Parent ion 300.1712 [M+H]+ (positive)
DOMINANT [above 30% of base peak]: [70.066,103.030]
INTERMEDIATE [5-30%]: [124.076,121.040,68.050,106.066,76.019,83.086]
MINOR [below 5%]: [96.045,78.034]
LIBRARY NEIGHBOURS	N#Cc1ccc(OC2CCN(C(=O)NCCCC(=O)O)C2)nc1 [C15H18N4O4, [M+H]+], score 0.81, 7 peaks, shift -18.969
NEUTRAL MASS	299.1634
CANDIDATE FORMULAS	C8H23FN7O2P (+1.5 ppm), C17H21N3O2 (+1.8 ppm), C9H25N5O4S (+4.0 ppm), C9H26ClN7S (-6.6 ppm); 23 CHNOPSFCl formulas within 10 ppm
FORMULA	C17H21N3O2
PRECURSOR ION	C17H22N3O2+
SMILES	N#Cc1ccc(OC2CCN(C(=O)C3CC(C)(C)C3)C2)nc1
INSTRUMENT	Bruker timsTOF Pro 2
COLLISION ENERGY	60 eV
CCS	181.3
